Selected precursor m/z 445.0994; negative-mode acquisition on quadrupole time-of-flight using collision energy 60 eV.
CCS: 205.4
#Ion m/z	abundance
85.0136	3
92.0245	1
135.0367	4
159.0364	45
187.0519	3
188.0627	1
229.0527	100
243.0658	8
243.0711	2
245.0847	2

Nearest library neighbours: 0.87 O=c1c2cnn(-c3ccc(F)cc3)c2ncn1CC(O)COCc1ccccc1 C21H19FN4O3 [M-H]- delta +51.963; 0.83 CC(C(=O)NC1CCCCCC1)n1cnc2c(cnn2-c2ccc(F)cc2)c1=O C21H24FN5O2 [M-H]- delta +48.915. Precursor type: [M+HCOO]-. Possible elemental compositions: C19H17FN4O3S (+1.6 ppm), C16H27ClFO4PS (-7.1 ppm), C18H22ClF5S (-9.7 ppm); 199 CHNOPSFCl formulas within 10 ppm. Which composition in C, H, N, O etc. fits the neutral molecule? C19H17FN4O3S. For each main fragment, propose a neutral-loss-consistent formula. 229.0527 C11H6FN4O-. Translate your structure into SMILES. O=c1c2cnn(-c3ccc(F)cc3)c2ncn1CC(O)COCc1cccs1.
